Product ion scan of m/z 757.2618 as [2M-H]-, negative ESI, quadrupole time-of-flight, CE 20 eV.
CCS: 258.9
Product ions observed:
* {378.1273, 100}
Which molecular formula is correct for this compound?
C18H19F2N3O4
Fragment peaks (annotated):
378.1273 C18H18F2N3O4-
